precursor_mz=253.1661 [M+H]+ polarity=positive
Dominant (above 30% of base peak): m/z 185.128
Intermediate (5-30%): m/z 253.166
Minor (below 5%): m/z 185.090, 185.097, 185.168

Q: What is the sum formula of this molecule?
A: C12H20N4O2
Q: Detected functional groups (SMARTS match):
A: alcohol; urea; piperidine; imidazole
Q: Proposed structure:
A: O=C(NCCn1ccnc1)N1CCCC(CO)C1
Q: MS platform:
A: Orbitrap ID-X
Q: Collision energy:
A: 15% (normalized)
